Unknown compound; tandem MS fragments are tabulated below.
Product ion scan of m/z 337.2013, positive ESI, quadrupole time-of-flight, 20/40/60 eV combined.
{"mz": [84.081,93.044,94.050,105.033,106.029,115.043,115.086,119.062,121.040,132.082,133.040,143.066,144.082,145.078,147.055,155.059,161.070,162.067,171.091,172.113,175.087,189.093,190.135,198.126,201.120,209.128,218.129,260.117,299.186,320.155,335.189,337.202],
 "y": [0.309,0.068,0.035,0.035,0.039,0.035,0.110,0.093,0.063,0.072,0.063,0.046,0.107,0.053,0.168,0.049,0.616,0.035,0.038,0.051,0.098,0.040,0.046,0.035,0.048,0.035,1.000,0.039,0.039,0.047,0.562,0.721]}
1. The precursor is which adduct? [M+H]+
2. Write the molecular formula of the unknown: C20H24N4O
3. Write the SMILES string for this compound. CCN1CCN(c2ncccc2C(=O)N2CCc3ccccc32)CC1
